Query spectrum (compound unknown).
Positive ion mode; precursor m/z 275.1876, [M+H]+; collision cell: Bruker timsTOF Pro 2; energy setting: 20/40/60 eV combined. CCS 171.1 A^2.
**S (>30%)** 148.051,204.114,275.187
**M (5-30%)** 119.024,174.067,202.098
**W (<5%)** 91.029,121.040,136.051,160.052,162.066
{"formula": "C15H22N4O", "groups": "aniline nitrogen, urea, pyridine, piperidine, pyrrolidine", "smiles": "O=C(Nc1ccc(N2CCCCC2)nc1)N1CCCC1"}
